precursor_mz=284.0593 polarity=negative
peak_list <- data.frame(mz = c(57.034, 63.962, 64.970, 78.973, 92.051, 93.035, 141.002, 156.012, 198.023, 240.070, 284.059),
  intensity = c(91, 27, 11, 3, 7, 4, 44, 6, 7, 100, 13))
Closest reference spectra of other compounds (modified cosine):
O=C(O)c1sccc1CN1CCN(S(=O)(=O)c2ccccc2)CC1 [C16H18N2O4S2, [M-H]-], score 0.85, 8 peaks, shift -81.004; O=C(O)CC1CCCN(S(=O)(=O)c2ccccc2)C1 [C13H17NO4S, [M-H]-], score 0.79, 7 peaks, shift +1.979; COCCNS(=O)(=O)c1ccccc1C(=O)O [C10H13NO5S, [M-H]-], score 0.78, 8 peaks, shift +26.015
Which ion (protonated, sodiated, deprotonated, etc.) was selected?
[M-H]-
Which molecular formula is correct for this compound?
C12H15NO5S
Which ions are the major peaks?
240.070 C11H14NO3S-, 141.002 C6H5O2S-, 57.034 C3H5O-
Total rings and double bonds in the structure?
6
Structural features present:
carboxylic acid, sulfonamide, benzene ring, morpholine
Annotated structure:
O=C(O)CC1COCCN1S(=O)(=O)c1ccccc1
Instrument:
Orbitrap ID-X, MSn scans merged into one pseudo-MS2
Energy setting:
stepped or merged NCE 15/20/40/60
